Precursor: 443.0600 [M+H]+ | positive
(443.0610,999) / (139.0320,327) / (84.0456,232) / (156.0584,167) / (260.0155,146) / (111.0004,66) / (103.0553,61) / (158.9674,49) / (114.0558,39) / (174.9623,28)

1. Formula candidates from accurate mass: C19H20Cl2N2O4S (+1.4 ppm), C22H19Cl2F3S (-2.1 ppm), C19H13F3O9 (+3.5 ppm), C18H14F4N4OS2 (-4.1 ppm); 374 CHNOPSFCl formulas within 10 ppm
2. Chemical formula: C19H20Cl2N2O4S
3. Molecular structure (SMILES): O=C(NCCc1ccccc1Cl)C1CN(S(=O)(=O)c2ccccc2Cl)CCO1
4. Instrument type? Bruker timsTOF Pro 2
5. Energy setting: stepped 20/40/60 eV
6. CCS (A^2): 192.8
